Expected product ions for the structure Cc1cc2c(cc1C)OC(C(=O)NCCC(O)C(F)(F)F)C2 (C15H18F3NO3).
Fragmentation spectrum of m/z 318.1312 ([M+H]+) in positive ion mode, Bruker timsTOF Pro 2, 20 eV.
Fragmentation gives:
strong (>30%): 144.063 [C4H9F3NO+] 147.081 318.132 [C15H19F3NO3+]
weak (<5%): 119.087 149.096 [C10H13O+] 175.074 [C11H11O2+] 290.134 [C14H19F3NO2+]
Collision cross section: 171.9
